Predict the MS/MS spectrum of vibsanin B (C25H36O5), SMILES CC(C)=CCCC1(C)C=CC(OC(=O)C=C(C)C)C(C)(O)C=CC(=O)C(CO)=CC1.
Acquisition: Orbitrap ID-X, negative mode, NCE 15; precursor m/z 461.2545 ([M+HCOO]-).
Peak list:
44.9978 (100); 99.0448 (8); 303.1958 (2); 315.1947 (3); 333.2051 (3); 415.2469 (4); 461.2517 (7)
